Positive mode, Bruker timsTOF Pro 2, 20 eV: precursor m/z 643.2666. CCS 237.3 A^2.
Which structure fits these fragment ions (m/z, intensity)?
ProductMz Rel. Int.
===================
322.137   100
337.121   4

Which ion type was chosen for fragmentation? [2M+H]+. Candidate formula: C16H17F2N3O2.
